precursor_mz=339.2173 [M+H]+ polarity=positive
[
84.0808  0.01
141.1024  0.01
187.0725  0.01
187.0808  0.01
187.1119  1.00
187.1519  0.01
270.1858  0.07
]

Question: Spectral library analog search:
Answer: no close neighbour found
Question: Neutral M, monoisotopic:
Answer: 338.2107
Question: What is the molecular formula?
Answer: C20H26N4O
Question: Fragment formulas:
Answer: 270.1858 C18H24NO+; 187.1119 C13H15O+
Question: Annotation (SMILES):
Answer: O=C(c1ccc(C2CCCCC2)cc1)N1CCCC(n2ccnn2)C1
Question: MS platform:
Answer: Orbitrap ID-X
Question: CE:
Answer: 30% (normalized)
